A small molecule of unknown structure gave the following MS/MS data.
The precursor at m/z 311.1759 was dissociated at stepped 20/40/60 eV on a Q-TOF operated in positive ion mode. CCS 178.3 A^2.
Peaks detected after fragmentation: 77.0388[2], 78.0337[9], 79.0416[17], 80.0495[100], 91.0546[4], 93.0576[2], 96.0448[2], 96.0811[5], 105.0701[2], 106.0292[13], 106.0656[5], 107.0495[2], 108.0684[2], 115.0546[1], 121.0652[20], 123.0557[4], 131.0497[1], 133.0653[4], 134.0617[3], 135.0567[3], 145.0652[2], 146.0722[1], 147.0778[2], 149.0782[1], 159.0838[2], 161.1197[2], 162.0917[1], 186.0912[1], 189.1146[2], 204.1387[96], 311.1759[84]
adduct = [M+H]+
formula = C19H22N2O2
smiles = COc1ccc(C2CCCCCN2C(=O)c2ccncc2)cc1
